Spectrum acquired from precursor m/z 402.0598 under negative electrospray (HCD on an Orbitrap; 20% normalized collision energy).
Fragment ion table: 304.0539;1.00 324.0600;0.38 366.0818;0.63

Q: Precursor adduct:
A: [M+Cl]-
Q: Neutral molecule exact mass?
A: 367.0903
Q: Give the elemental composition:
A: C18H14FN5OS
Q: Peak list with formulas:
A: 366.0818 C18H13FN5OS-; 324.0600 C17H11FN3OS-; 304.0539 C17H10N3OS-
Q: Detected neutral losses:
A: ClH (hydrogen chloride) to 366.0818
Q: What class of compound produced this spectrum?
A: Benzene and substituted derivatives / Anilides
Q: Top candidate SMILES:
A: CC1(c2cc(NC(=O)c3ccc(C#N)cn3)ccc2F)C=CSC(N)=N1
Q: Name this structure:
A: Atabecestat
